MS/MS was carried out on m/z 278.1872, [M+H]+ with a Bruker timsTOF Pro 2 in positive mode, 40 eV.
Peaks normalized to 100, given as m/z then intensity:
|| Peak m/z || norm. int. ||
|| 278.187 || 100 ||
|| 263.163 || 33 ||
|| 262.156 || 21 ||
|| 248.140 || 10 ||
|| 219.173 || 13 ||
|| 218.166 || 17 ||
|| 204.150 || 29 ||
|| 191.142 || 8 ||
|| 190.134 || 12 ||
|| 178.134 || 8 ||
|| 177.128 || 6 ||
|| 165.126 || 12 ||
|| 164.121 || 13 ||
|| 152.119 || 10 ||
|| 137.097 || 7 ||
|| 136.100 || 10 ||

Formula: C15H23N3O2
Smiles: CC(C)(C)c1cc(N2CCCCC2CC(=O)O)ncn1
